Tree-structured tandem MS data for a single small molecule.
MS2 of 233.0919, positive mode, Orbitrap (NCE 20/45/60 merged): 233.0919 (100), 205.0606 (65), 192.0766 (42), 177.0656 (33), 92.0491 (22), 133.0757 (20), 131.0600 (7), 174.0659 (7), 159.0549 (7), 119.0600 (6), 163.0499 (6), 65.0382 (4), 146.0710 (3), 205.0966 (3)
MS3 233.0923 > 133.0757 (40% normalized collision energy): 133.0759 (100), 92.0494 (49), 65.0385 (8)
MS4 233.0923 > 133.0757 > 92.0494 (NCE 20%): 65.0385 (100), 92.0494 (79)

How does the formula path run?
C12H13N2O3+ -(C4H4O3)-> C8H9N2+ -(C2H3N)-> C6H6N+
Adduct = [M+H]+
Formula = C12H12N2O3
Smiles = CCn1c(=O)c(C)nc2cc(C(=O)O)ccc21
